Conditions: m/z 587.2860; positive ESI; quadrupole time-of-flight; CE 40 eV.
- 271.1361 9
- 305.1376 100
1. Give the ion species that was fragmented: [2M+Na]+
2. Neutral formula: C16H18N4O
